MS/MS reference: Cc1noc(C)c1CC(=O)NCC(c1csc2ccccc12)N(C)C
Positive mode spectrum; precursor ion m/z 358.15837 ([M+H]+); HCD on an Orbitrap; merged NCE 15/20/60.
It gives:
46.06501 7 C2H8N+
68.04906 22 C4H6N+
110.05969 19 C6H8NO+
143.07271 11
147.02605 4 C9H7S+
149.04167 26 C9H9S+
176.05277 37 C10H10NS+
313.10043 100 C17H17N2O2S+
358.15807 10 C19H24N3O2S+
